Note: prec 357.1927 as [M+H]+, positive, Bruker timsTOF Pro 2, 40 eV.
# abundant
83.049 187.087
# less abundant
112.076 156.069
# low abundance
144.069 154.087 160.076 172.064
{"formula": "C19H24N4O3", "precursor_ion": "C19H25N4O3+", "fragments": "187.087 C11H11N2O+; 172.064 C10H8N2O+; 156.069 C10H8N2+; 154.087 C8H12NO2+; 112.076 C6H10NO+; 83.049 C5H7O+", "smiles": "COc1ccc(-n2ccc(CNC(=O)CCNC(=O)C3CC3C)n2)cc1"}
